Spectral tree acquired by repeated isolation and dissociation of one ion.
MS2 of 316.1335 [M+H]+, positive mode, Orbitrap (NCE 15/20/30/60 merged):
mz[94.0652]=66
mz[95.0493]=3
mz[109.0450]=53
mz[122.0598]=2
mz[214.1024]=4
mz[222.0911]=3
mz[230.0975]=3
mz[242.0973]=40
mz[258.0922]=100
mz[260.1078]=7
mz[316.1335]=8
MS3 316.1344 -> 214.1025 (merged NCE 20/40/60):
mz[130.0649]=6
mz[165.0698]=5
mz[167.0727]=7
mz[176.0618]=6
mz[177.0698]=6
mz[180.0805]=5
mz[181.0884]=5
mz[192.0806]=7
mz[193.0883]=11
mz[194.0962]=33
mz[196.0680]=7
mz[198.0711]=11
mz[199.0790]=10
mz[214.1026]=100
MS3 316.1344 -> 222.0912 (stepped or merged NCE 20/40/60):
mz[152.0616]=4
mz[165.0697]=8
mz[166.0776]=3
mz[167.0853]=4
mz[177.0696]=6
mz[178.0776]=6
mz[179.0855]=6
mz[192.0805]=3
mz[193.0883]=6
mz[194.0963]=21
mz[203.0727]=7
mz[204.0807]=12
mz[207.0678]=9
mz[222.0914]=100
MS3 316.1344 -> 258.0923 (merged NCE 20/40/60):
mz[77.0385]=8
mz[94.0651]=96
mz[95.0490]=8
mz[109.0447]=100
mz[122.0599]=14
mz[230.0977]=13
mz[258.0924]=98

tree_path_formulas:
C18H19FNO3+ -(C4H6O3)-> C14H13FN+
C18H19FNO3+ -(C3H7FO2)-> C15H12NO+
C18H19FNO3+ -(C3H6O)-> C15H13FNO2+
formula	C18H18FNO3
smiles	O=C(Cc1ccc(F)cc1)Nc1cccc(C2OCCCO2)c1
